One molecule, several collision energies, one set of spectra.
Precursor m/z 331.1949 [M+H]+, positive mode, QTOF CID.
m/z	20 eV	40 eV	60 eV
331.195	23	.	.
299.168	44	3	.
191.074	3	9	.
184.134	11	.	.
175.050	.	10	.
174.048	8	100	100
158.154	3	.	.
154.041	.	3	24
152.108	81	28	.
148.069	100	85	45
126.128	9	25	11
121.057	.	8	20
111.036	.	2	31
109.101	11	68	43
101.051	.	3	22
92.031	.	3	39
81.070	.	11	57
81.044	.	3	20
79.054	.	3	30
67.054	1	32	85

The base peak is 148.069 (C5H8F2N3+) when the collision energy is low and 174.048 (C6H6F2N3O+) when it is high.
Question: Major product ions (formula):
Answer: 299.168 C14H21F2N4O+; 184.134 C10H18NO2+; 174.048 C6H6F2N3O+; 154.041 C6H5FN3O+; 152.108 C9H14NO+; 148.069 C5H8F2N3+; 126.128 C8H16N+; 111.036 C5H4FN2+
Question: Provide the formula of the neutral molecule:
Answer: C15H24F2N4O2
Question: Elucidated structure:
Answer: C(CC1(CNC(=O)Nc2cnn(CC(F)F)c2)CCCC1)OC
